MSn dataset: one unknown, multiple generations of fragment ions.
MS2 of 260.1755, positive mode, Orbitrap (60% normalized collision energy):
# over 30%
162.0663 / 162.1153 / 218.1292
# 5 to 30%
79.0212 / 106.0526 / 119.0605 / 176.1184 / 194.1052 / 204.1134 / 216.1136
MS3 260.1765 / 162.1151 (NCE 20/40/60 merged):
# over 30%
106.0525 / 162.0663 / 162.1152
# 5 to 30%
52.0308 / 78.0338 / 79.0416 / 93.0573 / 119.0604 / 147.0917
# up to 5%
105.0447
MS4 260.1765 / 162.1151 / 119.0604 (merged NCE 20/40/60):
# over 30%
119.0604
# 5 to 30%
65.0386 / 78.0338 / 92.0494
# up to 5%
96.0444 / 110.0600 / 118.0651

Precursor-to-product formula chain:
C15H22N3O+, minus C5H8NO gives C10H14N2+, minus C3H7 gives C7H7N2+
ADDUCT: [M+H]+
FORMULA: C15H21N3O
SMILES: CC1CN(C(=O)c2ccnc(N3CCC(C)C3)c2)C1
